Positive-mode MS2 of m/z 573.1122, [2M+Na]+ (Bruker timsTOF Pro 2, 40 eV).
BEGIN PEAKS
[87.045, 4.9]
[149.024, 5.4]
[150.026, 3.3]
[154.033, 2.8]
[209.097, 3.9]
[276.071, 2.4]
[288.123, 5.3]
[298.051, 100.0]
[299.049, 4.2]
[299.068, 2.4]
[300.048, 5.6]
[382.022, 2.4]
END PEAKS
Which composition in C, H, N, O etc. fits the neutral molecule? C14H13NO3S. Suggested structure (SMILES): c1ccc(C(=O)O)cc1C(=O)NCCc1ccsc1. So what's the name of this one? 3-{[2-(thiophen-3-yl)ethyl]carbamoyl}benzoic acid.
